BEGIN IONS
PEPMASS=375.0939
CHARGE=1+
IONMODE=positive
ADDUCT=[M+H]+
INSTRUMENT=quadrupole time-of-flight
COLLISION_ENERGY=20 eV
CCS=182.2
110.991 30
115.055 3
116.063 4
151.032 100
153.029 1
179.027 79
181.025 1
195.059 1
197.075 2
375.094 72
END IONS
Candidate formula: C19H19ClN2O2S. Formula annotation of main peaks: 179.027 C8H7N2OS+, 151.032 C7H7N2S+, 116.063 C9H8+, 115.055 C9H7+, 110.991 C5H3OS+. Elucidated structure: O=C(c1ccsc1)N1CCN(C(=O)C2(c3cccc(Cl)c3)CC2)CC1.
